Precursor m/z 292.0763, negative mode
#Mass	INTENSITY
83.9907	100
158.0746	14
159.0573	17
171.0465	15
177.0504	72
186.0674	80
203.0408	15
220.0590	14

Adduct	[M-H]-
Formula	C13H15N3O3S
Smiles	c1c(C(=O)NCCC(=O)O)c(C)n(-c2nccs2)c1C
Name	3-{[2,5-dimethyl-1-(1,3-thiazol-2-yl)-1H-pyrrol-3-yl]formamido}propanoic acid
Instrument	Bruker timsTOF Pro 2
Collision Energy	40 eV
Ccs	185.4
